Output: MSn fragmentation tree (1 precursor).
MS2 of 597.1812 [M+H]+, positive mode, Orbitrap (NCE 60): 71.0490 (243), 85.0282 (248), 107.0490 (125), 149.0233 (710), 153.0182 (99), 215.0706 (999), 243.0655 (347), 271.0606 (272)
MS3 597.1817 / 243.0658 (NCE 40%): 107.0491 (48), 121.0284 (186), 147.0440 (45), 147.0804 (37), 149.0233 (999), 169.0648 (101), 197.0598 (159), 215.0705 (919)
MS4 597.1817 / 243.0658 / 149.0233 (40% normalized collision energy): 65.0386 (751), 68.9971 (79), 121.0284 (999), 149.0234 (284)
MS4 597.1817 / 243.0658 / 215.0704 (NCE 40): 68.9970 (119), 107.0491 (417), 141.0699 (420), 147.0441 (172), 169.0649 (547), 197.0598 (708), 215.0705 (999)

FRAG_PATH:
C27H33O15+, minus C13H22O11 gives C14H11O4+, minus C6H6O gives C8H5O3+
C27H33O15+, minus C13H22O11 gives C14H11O4+, minus CO gives C13H11O3+
Q: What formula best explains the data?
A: C27H32O15
Q: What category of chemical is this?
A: Phenylpropanoids and polyketides > Flavonoids > Flavonoid glycosides
Q: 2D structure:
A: CC1OC(OCC2OC(Oc3cc(O)cc4c3C(=O)C(O)(Cc3ccc(O)cc3)O4)C(O)C(O)C2O)C(O)C(O)C1O
